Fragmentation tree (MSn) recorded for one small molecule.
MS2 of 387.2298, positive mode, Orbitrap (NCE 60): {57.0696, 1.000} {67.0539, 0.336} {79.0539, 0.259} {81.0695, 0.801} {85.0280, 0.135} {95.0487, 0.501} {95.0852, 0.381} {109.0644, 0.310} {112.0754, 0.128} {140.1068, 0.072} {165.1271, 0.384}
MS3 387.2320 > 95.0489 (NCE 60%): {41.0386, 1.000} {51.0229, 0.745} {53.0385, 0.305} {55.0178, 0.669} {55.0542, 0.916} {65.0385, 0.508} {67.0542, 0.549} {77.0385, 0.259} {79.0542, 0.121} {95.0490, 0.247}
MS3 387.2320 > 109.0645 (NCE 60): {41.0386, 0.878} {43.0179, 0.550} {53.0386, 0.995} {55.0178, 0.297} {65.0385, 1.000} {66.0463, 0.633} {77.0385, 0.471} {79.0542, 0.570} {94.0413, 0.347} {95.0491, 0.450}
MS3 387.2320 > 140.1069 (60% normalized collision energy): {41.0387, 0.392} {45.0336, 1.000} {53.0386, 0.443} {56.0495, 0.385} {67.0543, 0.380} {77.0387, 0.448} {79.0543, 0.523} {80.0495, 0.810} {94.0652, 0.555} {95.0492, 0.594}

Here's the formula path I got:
C19H35N2O4S+ -(C13H28N2O3S)-> C6H7O+
C19H35N2O4S+ -(C12H26N2O3S)-> C7H9O+
C19H35N2O4S+ -(C11H21NO3S)-> C8H14NO+
1. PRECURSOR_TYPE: [M+H]+
2. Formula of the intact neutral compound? C19H34N2O4S
3. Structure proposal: CC(C)(C)CCC1(O)CC(C(=O)N2CCOC3(CCS(=N)(=O)CC3)C2)C1
